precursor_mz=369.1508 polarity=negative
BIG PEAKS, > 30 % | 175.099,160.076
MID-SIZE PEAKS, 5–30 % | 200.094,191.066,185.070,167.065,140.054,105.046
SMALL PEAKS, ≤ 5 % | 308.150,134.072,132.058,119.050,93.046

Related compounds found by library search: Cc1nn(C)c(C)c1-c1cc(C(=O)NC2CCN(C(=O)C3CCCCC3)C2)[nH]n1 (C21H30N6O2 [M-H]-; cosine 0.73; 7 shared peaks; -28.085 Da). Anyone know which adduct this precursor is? [M-H]-. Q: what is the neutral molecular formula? C18H22N6OS. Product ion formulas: 175.099 C9H11N4-, 167.065 C8H11N2S-, 140.054 C7H10NS-. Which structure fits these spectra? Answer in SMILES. Cc1nn(C)c(C)c1-c1cc(C(=O)Nc2nc3c(s2)CCCCC3)[nH]n1. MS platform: Bruker timsTOF Pro 2. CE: 60 eV. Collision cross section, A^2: 204.2.
